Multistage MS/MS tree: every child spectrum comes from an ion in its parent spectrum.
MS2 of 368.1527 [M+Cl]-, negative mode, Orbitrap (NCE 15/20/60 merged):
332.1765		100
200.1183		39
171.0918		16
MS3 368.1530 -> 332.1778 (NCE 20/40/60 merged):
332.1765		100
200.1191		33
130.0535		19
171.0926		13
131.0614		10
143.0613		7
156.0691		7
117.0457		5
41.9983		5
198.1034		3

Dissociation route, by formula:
C21H23ClN3O- -(ClH)-> C21H22N3O-
Question: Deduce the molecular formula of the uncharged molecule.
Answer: C21H23N3O
Question: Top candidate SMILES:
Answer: Cc1ccc(C(=O)N2CCCC(c3nc4ccccc4[nH]3)C2)cc1C
Question: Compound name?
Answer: 2-[1-(3,4-dimethylbenzoyl)piperidin-3-yl]-1H-1,3-benzodiazole
